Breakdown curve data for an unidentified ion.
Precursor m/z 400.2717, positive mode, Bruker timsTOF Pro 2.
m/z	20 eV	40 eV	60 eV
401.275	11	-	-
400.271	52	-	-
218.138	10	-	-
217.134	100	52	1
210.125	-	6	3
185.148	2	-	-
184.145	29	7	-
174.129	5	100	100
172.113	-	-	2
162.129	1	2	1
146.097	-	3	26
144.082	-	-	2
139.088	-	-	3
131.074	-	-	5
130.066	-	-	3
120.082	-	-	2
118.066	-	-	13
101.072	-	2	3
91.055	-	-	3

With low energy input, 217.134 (C13H17N2O+) is the prominent product ion; with high energy input, 174.129 (C12H16N+) is.
adduct	[M+H]+
formula	C22H33N5O2
smiles	O=C(NCc1ccccc1N1CCCCC1)N1CCC(N2CCCNC2=O)CC1
